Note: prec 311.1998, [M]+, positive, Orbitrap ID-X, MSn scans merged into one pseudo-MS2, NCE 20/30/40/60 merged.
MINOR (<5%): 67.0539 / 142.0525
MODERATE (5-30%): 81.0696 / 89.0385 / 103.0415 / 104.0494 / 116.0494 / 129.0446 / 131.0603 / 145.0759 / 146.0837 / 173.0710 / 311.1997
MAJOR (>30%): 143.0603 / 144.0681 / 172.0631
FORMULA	C19H25N3O
SMILES	Cn1ccc2ccc(NC(=O)N3CC4CCCCCCC43)cc21
